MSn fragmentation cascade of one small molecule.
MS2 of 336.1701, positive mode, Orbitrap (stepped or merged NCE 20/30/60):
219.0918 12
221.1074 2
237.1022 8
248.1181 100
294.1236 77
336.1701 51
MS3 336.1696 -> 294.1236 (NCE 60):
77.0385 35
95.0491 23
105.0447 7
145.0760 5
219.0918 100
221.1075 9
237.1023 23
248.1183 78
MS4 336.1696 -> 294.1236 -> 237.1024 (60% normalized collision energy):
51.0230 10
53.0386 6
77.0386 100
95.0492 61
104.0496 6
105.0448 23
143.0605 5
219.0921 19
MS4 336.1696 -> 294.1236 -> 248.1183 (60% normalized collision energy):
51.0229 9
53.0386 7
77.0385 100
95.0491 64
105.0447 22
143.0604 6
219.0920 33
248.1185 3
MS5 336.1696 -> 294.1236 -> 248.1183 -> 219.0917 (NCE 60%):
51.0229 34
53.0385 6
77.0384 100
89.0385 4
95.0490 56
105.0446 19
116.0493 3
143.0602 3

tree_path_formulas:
C20H22N3O2+ -(C3H6)-> C17H16N3O2+ -(C2H3NO)-> C15H13N2O+
C20H22N3O2+ -(C3H6)-> C17H16N3O2+ -(CH2O2)-> C16H14N3+ -(CH3N)-> C15H11N2+
{"adduct": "[M+H]+", "formula": "C20H21N3O2", "smiles": "Cc1ccc2nc(NCC(=O)OC(C)C)nc(-c3ccccc3)c2c1"}
